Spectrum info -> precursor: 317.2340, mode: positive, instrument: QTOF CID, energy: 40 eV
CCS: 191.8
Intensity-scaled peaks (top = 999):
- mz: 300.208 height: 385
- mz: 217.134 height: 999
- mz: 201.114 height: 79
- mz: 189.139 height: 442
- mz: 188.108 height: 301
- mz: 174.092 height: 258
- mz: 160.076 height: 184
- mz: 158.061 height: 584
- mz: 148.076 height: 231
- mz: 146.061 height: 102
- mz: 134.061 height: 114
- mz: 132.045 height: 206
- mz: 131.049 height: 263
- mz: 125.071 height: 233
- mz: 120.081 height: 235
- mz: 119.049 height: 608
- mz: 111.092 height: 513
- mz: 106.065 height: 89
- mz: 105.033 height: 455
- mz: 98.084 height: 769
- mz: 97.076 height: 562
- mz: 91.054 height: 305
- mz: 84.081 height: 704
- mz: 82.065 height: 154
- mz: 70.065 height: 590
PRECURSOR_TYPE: [M+H]+. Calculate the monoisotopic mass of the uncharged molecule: 316.2263. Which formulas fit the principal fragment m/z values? 217.134 C13H17N2O+, 158.061 C10H8NO+, 119.049 C8H7O+, 111.092 C6H11N2+, 98.084 C5H10N2+, 97.076 C5H9N2+, 84.081 C5H10N+, 70.065 C4H8N+. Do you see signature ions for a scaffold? 105.033 = benzoyl, 91.054 = benzyl/tropylium, 70.065 = pyrrolinium (proline/pyrrolidine immonium). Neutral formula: C18H28N4O. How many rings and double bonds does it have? 7. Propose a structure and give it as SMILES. CN1CCN(Cc2ccc(C(=O)N3CCCC3CN)cc2)CC1.
